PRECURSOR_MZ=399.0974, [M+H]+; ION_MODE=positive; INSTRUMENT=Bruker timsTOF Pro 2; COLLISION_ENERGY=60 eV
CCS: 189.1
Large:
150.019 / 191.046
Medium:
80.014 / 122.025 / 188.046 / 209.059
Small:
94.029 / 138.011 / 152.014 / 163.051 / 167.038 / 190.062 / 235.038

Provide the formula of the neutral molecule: C18H15ClN6O3. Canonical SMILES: Cc1oc2ncn(C)c(=O)c2c1C(=O)Nc1nc(-c2ccccc2Cl)nn1C.
